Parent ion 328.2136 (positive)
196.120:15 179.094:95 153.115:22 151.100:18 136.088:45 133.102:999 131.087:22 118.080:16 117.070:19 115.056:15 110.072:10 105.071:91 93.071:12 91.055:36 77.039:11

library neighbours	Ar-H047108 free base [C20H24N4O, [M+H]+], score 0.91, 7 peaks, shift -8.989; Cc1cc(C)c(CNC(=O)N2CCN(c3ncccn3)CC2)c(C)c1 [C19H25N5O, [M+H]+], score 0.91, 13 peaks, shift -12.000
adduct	[M+H]+
candidate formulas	C18H25N5O (+1.3 ppm), C16H30N3O2P (-3.8 ppm), C18H30FNOS (+9.5 ppm); 18 CHNOPSFCl formulas within 10 ppm
formula	C18H25N5O
fragments	179.094 C8H11N4O+; 136.088 C7H10N3+; 133.102 C10H13+; 105.071 C8H9+; 91.055 C7H7+
smiles	Cc1cc(C)c(CNC(=O)N2CCC(c3nnc[nH]3)CC2)c(C)c1
instrument	Bruker timsTOF Pro 2
collision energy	20/40/60 eV combined
ccs	177.8
